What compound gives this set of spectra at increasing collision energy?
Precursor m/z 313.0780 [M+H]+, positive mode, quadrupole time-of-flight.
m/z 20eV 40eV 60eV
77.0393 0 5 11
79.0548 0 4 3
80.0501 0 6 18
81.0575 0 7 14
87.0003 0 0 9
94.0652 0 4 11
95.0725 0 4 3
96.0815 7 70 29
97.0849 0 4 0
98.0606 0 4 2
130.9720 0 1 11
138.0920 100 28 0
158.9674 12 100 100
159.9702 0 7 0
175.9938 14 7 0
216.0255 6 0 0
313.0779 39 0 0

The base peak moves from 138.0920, C8H12NO+, at the lowest energy to 158.9674, C6H4ClOS+, at the highest.
1. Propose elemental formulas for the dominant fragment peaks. 175.9938 C6H7ClNOS+; 158.9674 C6H4ClOS+; 138.0920 C8H12NO+; 130.9720 C5H4ClS+; 96.0815 C6H10N+; 94.0652 C6H8N+; 80.0501 C5H6N+
2. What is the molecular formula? C14H17ClN2O2S
3. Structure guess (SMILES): Cc1csc(C(=O)NC(C)(C)c2c(C)noc2C)c1Cl
